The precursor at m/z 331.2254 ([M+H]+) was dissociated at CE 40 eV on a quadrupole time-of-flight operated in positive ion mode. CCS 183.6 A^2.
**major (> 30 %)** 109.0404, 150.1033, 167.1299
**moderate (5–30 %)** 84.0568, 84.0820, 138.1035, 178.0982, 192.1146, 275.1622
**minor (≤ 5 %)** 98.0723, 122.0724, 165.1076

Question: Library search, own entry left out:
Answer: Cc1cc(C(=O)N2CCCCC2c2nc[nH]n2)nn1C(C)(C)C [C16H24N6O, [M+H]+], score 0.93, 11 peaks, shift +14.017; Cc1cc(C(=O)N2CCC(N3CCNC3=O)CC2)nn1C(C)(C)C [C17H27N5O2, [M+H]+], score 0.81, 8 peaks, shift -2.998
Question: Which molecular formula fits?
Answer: C17H26N6O
Question: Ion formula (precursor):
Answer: C17H27N6O+
Question: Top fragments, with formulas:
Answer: 167.1299 C8H15N4+; 150.1033 C8H12N3+; 109.0404 C5H5N2O+
Question: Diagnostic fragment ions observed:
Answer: 84.0820 = tetrahydropyridinium (piperidine type)
Question: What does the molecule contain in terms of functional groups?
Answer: amide; piperidine; pyrazole
Question: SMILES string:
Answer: Cc1nc(C2CCCCN2C(=O)c2cc(C)n(C(C)(C)C)n2)n[nH]1
